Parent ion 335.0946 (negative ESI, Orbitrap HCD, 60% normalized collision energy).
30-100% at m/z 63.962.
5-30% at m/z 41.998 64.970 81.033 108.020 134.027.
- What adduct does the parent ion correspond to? [M+Cl]-
- Anyone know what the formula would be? C12H20N4O3S
- Which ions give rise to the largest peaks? 134.027 C4H8NO2S-; 108.020 C4H2N3O-; 63.962 O2S-
- Functional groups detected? sulfone; urea; pyrazole
- Propose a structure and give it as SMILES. CC(C)(C)n1cc(NC(=O)N2CCS(=O)(=O)CC2)cn1
